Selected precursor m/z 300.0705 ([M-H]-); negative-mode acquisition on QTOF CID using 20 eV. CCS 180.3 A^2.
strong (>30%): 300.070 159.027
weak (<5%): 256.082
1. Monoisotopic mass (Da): 301.0773
2. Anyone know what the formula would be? C16H15NO3S
3. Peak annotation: 159.027 C10H7S-
4. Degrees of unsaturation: 10
5. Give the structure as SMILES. O=C(O)C1CCN(C(=O)c2sccc2-c2ccccc2)C1
